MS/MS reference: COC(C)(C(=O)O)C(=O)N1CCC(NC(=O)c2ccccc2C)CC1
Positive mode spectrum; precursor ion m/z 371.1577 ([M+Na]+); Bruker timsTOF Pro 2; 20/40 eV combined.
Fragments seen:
[[123.0790,71]; [241.1327,1000] C15H17N2O+; [327.1618,215]; [327.1684,490] C17H24N2NaO3+; [371.1565,33] C18H24N2NaO5+]
